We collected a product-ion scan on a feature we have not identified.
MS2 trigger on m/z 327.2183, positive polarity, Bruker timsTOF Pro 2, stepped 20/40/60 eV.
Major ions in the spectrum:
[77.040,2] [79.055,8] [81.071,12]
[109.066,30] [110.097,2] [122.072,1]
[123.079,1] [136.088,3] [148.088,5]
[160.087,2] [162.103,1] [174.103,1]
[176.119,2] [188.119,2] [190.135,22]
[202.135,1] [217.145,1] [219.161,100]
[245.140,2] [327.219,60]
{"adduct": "[M+H]+", "formula": "C19H26N4O", "smiles": "O=C(C=C1CCCC1)N1CC(c2nc(C3CC3)n[nH]2)C(C2CC2)C1"}
